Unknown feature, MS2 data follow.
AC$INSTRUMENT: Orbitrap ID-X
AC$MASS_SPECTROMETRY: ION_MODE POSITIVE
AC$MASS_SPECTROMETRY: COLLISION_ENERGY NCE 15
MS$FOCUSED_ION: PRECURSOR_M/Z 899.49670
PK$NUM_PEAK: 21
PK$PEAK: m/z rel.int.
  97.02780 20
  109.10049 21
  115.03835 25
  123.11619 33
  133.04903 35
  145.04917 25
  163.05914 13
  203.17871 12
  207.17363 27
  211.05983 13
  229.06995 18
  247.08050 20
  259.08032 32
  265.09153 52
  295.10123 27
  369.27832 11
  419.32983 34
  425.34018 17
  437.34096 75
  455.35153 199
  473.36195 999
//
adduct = [M+H]+
precursor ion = C46H75O17+
formula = C46H74O17
rdbe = 10
np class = Terpenoids; Triterpenoids; Dammarane and Protostane triterpenoids
groups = alcohol, glycoside, steroid-type tetracycle
smiles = CC(C)=CC1COC23CC4(CO2)C(CCC2C5(C)CCC(OC6OCC(O)C(OC7OC(CO)C(O)C(O)C7O)C6OC6OC(CO)C(O)C6O)C(C)(C)C5CCC24C)C3C1(C)O
name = Bacopasaponin C
main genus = Bacopa
